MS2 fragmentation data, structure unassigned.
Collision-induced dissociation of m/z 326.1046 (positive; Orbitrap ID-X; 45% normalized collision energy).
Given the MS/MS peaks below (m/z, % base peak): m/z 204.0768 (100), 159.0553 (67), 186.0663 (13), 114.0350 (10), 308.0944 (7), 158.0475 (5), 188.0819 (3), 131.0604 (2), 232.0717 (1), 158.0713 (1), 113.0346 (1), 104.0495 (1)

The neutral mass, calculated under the [M+H]+ assumption, is 326.1046 - 1.0073 = 325.0973 Da.
Mass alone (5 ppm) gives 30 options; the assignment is C16H12FN5O2, error -0.6 ppm, RDBE 13.
Annotated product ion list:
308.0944 C16H11FN5O+, loss of water (H2O)
186.0663 C10H8N3O+, loss of C6H5FN2O
Each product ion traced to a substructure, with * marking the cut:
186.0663 *c1cc(Oc2cncnc2)cc(C)n1
Matched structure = Auglurant, C16H12FN5O2, Cc1cc(Oc2cncnc2)cc(C(=O)Nc2ccc(F)cn2)n1
